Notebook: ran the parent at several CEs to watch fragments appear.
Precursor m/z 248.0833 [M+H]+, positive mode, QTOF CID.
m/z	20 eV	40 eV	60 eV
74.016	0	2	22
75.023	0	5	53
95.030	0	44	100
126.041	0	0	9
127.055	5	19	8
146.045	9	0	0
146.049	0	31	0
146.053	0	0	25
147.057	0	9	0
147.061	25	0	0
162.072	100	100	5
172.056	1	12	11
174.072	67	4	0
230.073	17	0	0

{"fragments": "230.073 C12H9FN3O+, 95.030 C6H4F+, 75.023 C6H3+", "formula": "C12H10FN3O2", "smiles": "O=C(O)c1nnn(-c2cccc(F)c2)c1C1CC1"}
